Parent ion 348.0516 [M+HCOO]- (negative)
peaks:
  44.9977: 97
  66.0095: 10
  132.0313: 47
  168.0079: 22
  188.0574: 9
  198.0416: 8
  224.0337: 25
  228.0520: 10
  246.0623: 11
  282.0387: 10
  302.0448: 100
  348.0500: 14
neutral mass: 303.0534
candidate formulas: C10H11ClFN5O3 (-0.2 ppm), C10H10F5NO4 (+1.3 ppm), C10H19ClFNO2S2 (+1.4 ppm); 26 CHNOPSFCl formulas within 5 ppm
formula: C10H11ClFN5O3
precursor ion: C11H12ClFN5O5-
smiles: C1(CO)OC(n2cnc3c(N)nc(Cl)nc32)C(F)C1O
name: Clofarabine
instrument: Orbitrap ID-X, MSn scans merged into one pseudo-MS2
collision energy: merged NCE 15/20/40/60
